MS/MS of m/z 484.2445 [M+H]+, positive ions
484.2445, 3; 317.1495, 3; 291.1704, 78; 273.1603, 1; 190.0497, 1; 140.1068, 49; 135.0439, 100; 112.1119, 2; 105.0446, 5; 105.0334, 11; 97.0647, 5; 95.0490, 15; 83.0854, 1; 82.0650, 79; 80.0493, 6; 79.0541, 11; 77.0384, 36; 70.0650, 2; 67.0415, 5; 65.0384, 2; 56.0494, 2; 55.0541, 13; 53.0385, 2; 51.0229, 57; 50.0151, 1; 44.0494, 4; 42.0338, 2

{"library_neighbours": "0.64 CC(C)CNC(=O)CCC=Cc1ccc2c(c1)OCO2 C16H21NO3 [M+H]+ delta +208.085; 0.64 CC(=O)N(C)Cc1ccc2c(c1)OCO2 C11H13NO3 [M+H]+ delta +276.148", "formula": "C26H33N3O6", "diagnostic_ions": "135.0439 = methylenedioxybenzyl or methoxybenzoyl; 77.0384 = phenyl", "groups": "ester, amide, benzene ring, piperidine", "smiles": "CCOC(=O)c1c(C)[nH]c(C(=O)N2CCC(C(C)C(=O)NCc3ccc4c(c3)OCO4)CC2)c1C", "instrument": "Orbitrap ID-X, MSn scans merged into one pseudo-MS2", "collision_energy": "stepped or merged NCE 15/20/30/40/60"}
